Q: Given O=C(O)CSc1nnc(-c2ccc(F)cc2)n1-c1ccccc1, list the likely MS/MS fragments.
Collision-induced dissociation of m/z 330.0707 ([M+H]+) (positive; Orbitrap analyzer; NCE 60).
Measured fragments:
[86.0962,0.04]|[95.0490,0.03]|[121.0446,0.24]|[122.0399,0.62]|[123.0239,0.60]|[129.0446,0.06] C8H5N2+|[149.0166,0.22]|[149.0508,0.10]|[150.0245,0.14]|[198.0712,0.27]|[212.0744,0.25]|[270.0496,1.00] C14H9FN3S+
